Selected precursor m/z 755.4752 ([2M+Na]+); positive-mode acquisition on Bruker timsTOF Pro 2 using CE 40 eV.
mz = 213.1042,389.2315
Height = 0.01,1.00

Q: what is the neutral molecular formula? C22H30N4O
Annotated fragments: 389.2315 C22H30N4NaO+
Sum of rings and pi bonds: 10
Which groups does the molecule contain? amide, aniline nitrogen, benzene ring, pyrazole
2D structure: CC(C)(C)n1ncc2c1CCCC2NC(=O)CN1CCCc2ccccc21
